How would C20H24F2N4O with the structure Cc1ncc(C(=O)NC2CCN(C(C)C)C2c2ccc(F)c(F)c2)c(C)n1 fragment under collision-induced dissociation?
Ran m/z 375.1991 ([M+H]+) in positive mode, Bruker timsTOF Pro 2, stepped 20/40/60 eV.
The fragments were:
mz,intensity,formula
72.0815,3,C4H10N+
80.0500,4,
107.0608,9,C6H7N2+
127.0355,3,C7H5F2+
133.0451,2,C9H6F+
135.0558,39,C7H7N2O+
145.0452,6,C10H6F+
153.0508,4,C9H7F2+
164.0436,4,C10H6F2+
165.0514,13,C10H7F2+
182.0779,26,C10H10F2N+
224.1249,20,C13H16F2N+
304.1257,4,C16H16F2N3O+
316.1267,2,C17H16F2N3O+
333.1529,3,C17H19F2N4O+
375.1997,100,C20H25F2N4O+
